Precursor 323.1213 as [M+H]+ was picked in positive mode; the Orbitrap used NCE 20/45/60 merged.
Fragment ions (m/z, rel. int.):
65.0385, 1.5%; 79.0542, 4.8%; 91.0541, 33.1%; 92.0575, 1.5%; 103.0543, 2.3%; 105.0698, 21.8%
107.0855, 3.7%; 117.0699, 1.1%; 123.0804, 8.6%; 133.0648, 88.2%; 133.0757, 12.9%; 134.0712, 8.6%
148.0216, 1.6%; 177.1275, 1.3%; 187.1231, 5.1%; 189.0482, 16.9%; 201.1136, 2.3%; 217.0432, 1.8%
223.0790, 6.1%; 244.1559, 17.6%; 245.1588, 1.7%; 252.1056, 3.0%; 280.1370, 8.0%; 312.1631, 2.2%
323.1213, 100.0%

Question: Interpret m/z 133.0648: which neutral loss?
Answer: C10H10N2S
Question: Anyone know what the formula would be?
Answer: C19H18N2OS
Question: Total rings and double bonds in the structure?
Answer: 12
Question: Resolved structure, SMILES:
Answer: Cc1nc(-c2ccc(NC(=O)c3ccc(C)c(C)c3)cc2)cs1
